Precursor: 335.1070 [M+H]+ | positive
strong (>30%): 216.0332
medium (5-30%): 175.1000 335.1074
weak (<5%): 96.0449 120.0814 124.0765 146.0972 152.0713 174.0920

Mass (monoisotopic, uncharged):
334.0987
Possible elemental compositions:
C8H20ClFN6O3S (+2.1 ppm), C16H18N2O4S (+3.0 ppm), C15H21Cl2FN2O (-5.3 ppm), C10H21Cl2FN4O3 (+6.7 ppm), C21H18O2S (-9.1 ppm); 90 CHNOPSFCl formulas within 10 ppm
Molecular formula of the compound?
C16H18N2O4S
Major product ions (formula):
216.0332 C8H10NO4S+; 175.1000 C11H13NO+; 120.0814 C8H10N+
RDBE:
9
Groups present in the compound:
amide, sulfone, benzene ring
Structure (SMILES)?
Cc1cc(CS(=O)(=O)C(C)C(=O)N2CCc3ccccc32)no1
Which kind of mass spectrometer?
Bruker timsTOF Pro 2
Which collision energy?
20 eV
Collision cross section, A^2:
170.8
